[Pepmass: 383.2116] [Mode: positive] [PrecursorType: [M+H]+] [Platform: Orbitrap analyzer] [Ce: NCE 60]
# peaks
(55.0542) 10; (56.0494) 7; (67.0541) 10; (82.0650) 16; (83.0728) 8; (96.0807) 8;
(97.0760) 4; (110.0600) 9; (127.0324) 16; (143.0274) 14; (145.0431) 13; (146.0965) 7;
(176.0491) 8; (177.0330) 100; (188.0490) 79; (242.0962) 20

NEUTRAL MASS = 382.2039
FORMULA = C18H30N4O3S
SMILES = CCn1cnc(S(=O)(=O)N2CCC(C(=O)NC3CCCCCC3)CC2)c1
